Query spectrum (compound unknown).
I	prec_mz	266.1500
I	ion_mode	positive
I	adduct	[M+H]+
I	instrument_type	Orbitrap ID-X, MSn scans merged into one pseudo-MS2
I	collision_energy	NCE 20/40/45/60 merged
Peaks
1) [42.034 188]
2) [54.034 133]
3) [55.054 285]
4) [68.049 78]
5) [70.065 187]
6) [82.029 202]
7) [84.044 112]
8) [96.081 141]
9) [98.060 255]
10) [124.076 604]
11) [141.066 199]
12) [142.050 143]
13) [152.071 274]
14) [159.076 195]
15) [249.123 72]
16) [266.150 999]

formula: C13H19N3O3
smiles: Cc1nc(C(C)C)oc1C(=O)N1CCC(C(N)=O)C1
